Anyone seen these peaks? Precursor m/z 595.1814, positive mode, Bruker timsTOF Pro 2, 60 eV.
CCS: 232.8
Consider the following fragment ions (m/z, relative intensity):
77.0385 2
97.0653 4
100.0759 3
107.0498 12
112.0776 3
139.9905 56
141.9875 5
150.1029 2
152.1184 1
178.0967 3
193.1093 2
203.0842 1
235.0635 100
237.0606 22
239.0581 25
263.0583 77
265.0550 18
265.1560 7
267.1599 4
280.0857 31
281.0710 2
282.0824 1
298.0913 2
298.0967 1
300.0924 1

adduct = [2M+H]+
neutral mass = 297.0880
precursor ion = C26H33Cl2N6O6+
fragments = 263.0583 C13H12ClN2O2+; 235.0635 C12H12ClN2O+; 139.9905 C6H3ClNO+; 112.0776 C6H10NO+; 107.0498 C7H7O+; 97.0653 C6H9O+
formula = C13H16ClN3O3
rdbe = 7
groups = amide; alcohol; pyridine; piperidine; aryl chloride
smiles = NC(=O)CC1(O)CCCN(C(=O)c2ccncc2Cl)C1
